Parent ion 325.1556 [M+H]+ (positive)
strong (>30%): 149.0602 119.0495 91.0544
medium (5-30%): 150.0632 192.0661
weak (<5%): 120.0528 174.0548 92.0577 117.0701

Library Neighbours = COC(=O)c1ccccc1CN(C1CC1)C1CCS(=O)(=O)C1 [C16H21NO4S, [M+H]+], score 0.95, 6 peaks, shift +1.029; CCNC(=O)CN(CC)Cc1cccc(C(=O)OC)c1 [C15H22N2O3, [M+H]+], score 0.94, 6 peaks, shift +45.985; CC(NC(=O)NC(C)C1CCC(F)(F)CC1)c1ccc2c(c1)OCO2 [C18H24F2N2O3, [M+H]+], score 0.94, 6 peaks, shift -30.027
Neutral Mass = 324.1474
Formula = C19H20N2O3
Fragments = 192.0661 C10H10NO3+, 174.0548 C10H8NO2+, 149.0602 C9H9O2+, 119.0495 C8H7O+, 91.0544 C7H7+
Diagnostic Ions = 91.0544 = benzyl/tropylium
Smiles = O=C(NCCc1ccc2c(c1)OCO2)N1CCC1c1ccccc1
Instrument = Bruker timsTOF Pro 2
Collision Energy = 40 eV
Ccs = 172.6
